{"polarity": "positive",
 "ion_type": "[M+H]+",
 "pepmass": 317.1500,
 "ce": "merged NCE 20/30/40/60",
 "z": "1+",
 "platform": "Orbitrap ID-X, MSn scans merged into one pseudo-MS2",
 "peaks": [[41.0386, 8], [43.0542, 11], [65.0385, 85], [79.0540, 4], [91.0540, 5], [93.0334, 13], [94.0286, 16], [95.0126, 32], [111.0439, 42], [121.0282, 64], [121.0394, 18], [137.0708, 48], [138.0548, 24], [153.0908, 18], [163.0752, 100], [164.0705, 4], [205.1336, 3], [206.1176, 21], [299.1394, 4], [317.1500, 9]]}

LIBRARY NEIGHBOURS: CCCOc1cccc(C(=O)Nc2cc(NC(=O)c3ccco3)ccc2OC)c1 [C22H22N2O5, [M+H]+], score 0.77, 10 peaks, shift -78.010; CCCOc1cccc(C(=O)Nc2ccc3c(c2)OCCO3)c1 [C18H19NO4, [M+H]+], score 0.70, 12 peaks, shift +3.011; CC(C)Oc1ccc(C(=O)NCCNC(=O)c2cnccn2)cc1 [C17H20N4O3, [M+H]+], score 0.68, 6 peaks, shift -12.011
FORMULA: C17H20N2O4
GROUPS: amide; benzene ring; furan
SMILES: CCCOc1cccc(C(=O)NCCNC(=O)c2ccco2)c1
